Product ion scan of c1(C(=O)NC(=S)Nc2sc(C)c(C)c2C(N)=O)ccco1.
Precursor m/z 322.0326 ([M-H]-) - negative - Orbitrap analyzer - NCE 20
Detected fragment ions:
+++, above 30% of base peak: 211.000 [C8H7N2OS2-], 57.975 [CNS-] | ++, 5-30%: 169.043 [C7H9N2OS-] | +, below 5%: 110.024 [C5H4NO2-], 288.044, 194.039, 322.032 [C13H12N3O3S2-]
